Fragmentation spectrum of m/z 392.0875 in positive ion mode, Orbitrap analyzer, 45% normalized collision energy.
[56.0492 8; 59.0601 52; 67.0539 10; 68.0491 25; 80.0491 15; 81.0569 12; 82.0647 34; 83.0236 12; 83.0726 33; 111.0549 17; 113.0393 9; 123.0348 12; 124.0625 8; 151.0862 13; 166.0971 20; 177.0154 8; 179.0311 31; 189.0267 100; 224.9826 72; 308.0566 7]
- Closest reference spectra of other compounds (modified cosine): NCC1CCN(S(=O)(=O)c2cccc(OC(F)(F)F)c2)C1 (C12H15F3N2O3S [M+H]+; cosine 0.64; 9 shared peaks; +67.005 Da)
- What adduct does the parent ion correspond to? [M+H]+
- What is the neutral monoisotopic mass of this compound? 391.0814
- Candidate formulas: C14H14N7O5P (+2.1 ppm), C13H18F5N3OS2 (-2.4 ppm), C10H19FN3O10P (+2.6 ppm), C15H16F3N3O4S (-2.9 ppm); 86 CHNOPSFCl formulas within 5 ppm
- Neutral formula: C15H16F3N3O4S
- Assign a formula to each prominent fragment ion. 224.9826 C7H4F3O3S+; 166.0971 C8H12N3O+; 151.0862 C8H11N2O+; 111.0549 C5H7N2O+; 83.0726 C5H9N+; 82.0647 C5H8N+; 80.0491 C5H6N+; 68.0491 C4H6N+
- Molecular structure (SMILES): Cc1noc(C2CCCN(S(=O)(=O)c3ccc(OC(F)(F)F)cc3)C2)n1
